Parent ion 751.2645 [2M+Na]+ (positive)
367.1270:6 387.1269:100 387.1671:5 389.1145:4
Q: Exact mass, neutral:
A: 364.1369
Q: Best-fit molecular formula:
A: C17H21FN4O2S
Q: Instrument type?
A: Bruker timsTOF Pro 2
Q: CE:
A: stepped 20/40/60 eV
Q: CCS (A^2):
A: 252.4
